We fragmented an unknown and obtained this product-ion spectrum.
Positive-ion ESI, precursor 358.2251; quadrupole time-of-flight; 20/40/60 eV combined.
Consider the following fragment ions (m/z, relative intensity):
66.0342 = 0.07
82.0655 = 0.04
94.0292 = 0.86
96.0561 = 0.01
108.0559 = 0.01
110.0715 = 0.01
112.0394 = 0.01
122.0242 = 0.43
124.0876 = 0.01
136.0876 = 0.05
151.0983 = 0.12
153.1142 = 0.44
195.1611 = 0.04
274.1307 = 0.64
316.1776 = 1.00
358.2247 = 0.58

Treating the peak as [M+H]+ leaves a neutral of 358.2251 - 1.0073 = 357.2178 Da.
Mass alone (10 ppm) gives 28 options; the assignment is C19H27N5O2, error +3.8 ppm, RDBE 9.
Working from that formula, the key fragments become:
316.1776 C16H22N5O2+, loss of propene (C3H6)
274.1307 C13H16N5O2+, loss of C6H12
153.1142 C7H13N4+, loss of C12H15NO2
151.0983 C7H11N4+, loss of C12H17NO2
122.0242 C6H4NO2+, loss of C13H24N4
94.0292 C5H4NO+, loss of C14H24N4O
66.0342 C4H4N+, loss of C15H24N4O2
Substructures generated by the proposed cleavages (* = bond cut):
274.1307 *Oc1cccc(C(=O)N2CCC(c3nncn3*)CC2)n1
153.1142 *N1CCC(c2nncn2*)CC1
151.0983 *N1CCC(c2nncn2*)CC1
122.0242 *Oc1cccc(C(*)=O)n1
Compound: CC(C)Oc1cccc(C(=O)N2CCC(c3nncn3C(C)C)CC2)n1; Formula: C19H27N5O2
